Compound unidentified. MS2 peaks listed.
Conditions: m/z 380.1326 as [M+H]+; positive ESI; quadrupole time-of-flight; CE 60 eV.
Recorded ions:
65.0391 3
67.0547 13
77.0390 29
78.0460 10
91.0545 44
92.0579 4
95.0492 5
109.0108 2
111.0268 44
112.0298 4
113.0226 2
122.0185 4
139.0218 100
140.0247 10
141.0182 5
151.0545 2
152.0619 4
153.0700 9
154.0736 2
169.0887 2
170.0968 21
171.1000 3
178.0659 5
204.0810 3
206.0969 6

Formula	C22H21NO3S
Smiles	Cc1ccc(S(=O)(=O)CCC(=O)Nc2ccccc2-c2ccccc2)cc1
Name	N-{[1,1'-biphenyl]-2-yl}-3-(4-methylbenzenesulfonyl)propanamide
